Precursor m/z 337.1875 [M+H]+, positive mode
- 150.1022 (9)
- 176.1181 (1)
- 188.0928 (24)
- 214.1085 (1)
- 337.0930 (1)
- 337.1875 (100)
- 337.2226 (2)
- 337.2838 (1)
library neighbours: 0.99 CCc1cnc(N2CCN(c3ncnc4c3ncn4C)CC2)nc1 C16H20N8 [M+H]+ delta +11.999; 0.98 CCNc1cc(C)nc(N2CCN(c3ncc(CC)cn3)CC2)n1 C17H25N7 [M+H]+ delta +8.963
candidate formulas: C14H26F2N4OS (+2.0 ppm), C17H20N8 (-2.6 ppm), C19H23F3N2 (-3.3 ppm), C11H25ClN8O2 (+3.9 ppm); 14 CHNOPSFCl formulas within 5 ppm
formula: C17H20N8
fragments: 188.0928 C9H10N5+, 150.1022 C8H12N3+
groups: piperazine; pyrazole; pyrimidine
smiles: Cc1cc(C)nc(N2CCN(c3ccc(-n4cccn4)nn3)CC2)n1
instrument: Orbitrap ID-X
collision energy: 20% (normalized)
